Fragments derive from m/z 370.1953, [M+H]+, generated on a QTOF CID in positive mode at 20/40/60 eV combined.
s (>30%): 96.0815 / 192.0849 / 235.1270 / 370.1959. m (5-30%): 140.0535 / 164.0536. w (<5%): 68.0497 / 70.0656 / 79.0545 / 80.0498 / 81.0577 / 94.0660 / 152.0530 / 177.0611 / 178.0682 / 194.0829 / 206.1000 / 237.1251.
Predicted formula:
C21H27N3OS
Predicted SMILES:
Cc1ccccc1NC(=O)CN1CCC(c2nc3c(s2)CCCC3)CC1
